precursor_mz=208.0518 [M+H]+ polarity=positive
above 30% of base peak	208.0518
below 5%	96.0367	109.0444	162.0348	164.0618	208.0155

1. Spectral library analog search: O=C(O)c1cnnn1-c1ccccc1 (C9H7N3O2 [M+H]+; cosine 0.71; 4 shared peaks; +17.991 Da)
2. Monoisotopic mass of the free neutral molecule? 207.0444
3. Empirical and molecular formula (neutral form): C9H6FN3O2
4. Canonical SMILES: O=C(O)c1cnnn1-c1cccc(F)c1
5. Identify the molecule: 1-(3-fluorophenyl)-1H-1,2,3-triazole-5-carboxylic acid
6. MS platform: Orbitrap ID-X
7. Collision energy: 20% (normalized)
